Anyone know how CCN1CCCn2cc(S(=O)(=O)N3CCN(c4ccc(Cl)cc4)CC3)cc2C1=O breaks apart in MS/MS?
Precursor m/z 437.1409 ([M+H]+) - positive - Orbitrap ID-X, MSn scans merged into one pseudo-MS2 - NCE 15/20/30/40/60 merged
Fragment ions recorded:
> 30 % | 154.0416, 241.0642, 437.1407
5–30 % | 118.0650, 193.0971, 195.0684, 196.0762, 213.0328
≤ 5 % | 56.0494, 137.0708, 138.0104, 139.0182
